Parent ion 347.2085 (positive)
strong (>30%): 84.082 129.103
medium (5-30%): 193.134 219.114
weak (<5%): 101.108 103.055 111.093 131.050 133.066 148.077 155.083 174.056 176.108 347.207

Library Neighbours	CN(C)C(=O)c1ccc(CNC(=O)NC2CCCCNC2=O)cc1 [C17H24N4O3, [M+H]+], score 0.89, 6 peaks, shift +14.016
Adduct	[M+H]+
Neutral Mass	346.2005
Formula	C18H26N4O3
Fragments	219.114 C12H15N2O2+, 193.134 C11H17N2O+, 176.108 C11H14NO+, 174.056 C10H8NO2+, 148.077 C9H10NO+, 129.103 C6H13N2O+, 84.082 C5H10N+
Rdbe	8
Smiles	C1CCC(NC(=O)NCCc2cccc(C(=O)N(C)C)c2)C(=O)NC1
Instrument	Bruker timsTOF Pro 2
Collision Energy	stepped 20/40/60 eV
Ccs	180.9
